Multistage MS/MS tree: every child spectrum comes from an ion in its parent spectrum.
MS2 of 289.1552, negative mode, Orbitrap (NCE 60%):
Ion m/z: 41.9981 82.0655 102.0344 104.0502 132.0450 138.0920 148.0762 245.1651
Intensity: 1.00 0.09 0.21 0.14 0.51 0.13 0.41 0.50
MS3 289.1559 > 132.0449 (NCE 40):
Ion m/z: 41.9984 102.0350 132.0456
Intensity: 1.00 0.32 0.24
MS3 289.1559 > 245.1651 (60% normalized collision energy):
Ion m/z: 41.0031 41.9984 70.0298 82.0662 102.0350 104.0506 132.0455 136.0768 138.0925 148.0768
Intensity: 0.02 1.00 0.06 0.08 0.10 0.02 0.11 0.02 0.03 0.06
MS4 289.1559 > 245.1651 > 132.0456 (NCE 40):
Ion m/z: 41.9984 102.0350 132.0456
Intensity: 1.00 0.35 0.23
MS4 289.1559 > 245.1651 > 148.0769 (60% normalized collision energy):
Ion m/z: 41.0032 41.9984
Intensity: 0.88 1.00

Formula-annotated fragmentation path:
C16H21N2O3- -(C8H15NO2)-> C8H6NO-
C16H21N2O3- -(CO2)-> C15H21N2O- -(C7H15N)-> C8H6NO-
C16H21N2O3- -(CO2)-> C15H21N2O- -(C6H11N)-> C9H10NO-
Which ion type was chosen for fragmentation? [M-H]-
Identify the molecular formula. C16H22N2O3
Structure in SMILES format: O=C(CCC1CCCNC1)NCc1ccccc1C(=O)O
